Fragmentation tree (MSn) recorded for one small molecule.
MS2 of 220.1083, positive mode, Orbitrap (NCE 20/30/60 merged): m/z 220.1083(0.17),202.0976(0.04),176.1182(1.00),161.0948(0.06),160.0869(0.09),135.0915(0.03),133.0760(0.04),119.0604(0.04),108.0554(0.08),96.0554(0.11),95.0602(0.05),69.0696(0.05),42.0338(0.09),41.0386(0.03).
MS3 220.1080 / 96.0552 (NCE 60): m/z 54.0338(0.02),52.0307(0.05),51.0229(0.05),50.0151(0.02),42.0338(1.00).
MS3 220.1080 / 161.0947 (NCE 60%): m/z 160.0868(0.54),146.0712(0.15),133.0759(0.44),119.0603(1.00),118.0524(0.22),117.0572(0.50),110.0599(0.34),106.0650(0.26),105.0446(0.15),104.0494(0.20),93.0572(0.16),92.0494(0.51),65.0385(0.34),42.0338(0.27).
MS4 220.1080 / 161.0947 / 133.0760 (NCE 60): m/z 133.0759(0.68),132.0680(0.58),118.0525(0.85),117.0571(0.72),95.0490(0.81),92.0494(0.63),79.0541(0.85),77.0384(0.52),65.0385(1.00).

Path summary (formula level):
C11H14N3O2+, minus C2H3O2 gives C9H11N3+, minus CH2N gives C8H9N2+
Fragmented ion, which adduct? [M+H]+. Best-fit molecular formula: C11H13N3O2. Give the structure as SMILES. Cc1cc(C(=O)O)c(C)n1-c1cnn(C)c1.
